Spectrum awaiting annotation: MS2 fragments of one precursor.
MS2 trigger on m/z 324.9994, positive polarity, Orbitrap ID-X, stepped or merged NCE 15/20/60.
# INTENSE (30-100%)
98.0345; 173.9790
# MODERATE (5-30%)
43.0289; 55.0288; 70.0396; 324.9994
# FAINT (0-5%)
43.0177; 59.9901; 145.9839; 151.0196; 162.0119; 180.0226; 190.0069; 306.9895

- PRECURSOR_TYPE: [M+H]+
- Neutral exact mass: 323.9922
- Which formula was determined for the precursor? C10H9N6OS3+
- Assign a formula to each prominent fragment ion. 173.9790 C4H4N3OS2+
- Neutral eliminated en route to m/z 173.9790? C6H5N3S
- Which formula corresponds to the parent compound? C10H8N6OS3
- Translate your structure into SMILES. c1cc(NC(=O)CSc2nnc(N)s2)c2nsnc2c1
